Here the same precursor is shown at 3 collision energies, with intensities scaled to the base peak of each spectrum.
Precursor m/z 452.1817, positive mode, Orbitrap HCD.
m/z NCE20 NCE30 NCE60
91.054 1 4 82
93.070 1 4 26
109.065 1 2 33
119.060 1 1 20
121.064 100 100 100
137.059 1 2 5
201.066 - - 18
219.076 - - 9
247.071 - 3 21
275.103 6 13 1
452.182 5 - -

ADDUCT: [M+H]+
FRAGMENTS: 275.103 C14H15N2O4+; 247.071 C12H11N2O4+; 201.066 C11H9N2O2+; 121.064 C8H9O+; 109.065 C7H9O+; 93.070 C7H9+; 91.054 C7H7+
FORMULA: C24H25N3O6
SMILES: CCOC(=O)c1nn(-c2ccc(C)cc2)c(=O)cc1OCC(=O)NCc1ccccc1OC
